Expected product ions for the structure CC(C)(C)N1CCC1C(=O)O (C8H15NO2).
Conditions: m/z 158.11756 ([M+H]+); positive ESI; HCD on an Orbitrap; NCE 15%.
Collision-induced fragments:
56.04932:12 57.06972:11 80.02438:14 102.05482:100 158.11769:75
